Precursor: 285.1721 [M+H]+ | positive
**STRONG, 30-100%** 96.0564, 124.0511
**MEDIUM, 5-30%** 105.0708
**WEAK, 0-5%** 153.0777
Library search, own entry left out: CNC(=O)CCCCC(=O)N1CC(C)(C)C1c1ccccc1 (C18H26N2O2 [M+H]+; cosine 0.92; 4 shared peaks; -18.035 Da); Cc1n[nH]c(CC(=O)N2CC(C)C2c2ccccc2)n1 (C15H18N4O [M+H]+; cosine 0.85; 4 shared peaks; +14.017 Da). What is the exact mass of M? 284.1637. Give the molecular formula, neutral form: C16H20N4O. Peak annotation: 153.0777 C6H9N4O+, 124.0511 C5H6N3O+, 96.0564 C4H6N3+. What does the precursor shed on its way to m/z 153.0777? C10H12. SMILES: Cc1n[nH]c(CC(=O)N2CC(C)(C)C2c2ccccc2)n1. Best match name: 1-(3,3-dimethyl-2-phenylazetidin-1-yl)-2-(3-methyl-1H-1,2,4-triazol-5-yl)ethan-1-one. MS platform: Bruker timsTOF Pro 2. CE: 40 eV.
